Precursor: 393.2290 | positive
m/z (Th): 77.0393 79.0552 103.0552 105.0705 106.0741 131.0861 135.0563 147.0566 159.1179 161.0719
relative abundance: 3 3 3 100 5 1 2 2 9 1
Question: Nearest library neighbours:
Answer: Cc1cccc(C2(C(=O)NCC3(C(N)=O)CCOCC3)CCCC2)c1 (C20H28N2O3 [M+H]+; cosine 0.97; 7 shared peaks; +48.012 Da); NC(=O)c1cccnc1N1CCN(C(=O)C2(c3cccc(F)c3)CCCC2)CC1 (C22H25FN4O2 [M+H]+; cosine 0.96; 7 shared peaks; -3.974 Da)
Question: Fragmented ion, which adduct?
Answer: [M+H]+
Question: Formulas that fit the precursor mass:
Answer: C10H27F3N10O3 (-0.6 ppm), C23H28N4O2 (+1.3 ppm), C23H36OS2 (+2.5 ppm), C17H32F4O5 (+8.0 ppm); 54 CHNOPSFCl formulas within 10 ppm
Question: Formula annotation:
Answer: C23H28N4O2
Question: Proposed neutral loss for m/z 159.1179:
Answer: C11H14N4O2
Question: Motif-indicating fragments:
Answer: 77.0393 = phenyl
Question: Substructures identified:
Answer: amide; benzene ring; pyridine; piperazine
Question: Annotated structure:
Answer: Cc1cccc(C2(C(=O)N3CCN(c4ncccc4C(N)=O)CC3)CCCC2)c1
Question: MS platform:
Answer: Bruker timsTOF Pro 2
Question: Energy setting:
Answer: 60 eV
Question: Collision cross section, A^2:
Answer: 196.2
